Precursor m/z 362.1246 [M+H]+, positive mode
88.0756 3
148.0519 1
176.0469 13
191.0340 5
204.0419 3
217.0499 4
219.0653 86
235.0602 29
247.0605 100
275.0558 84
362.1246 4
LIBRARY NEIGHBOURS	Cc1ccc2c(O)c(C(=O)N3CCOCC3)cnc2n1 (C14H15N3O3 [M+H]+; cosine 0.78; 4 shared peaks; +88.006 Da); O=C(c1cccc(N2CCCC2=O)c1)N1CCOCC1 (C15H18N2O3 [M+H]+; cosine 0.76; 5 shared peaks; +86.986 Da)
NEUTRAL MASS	361.1162
CANDIDATE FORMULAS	C10H17FN9O3P (-0.8 ppm), C15H19F3N3O2P (+1.7 ppm), C18H19NO7 (+3.2 ppm), C10H24ClN5O5S (-3.7 ppm), C16H21F2NO4S (+3.8 ppm); 41 CHNOPSFCl formulas within 5 ppm
FORMULA	C18H19NO7
NEUTRAL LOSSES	C4H9NO (morpholine) to 275.0558
SMILES	O(C)c1cc2c(C)c(CC(=O)N3CCOCC3)c(=O)oc2c(C=O)c1O
INSTRUMENT	Orbitrap ID-X
COLLISION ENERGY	stepped or merged NCE 15/20/60
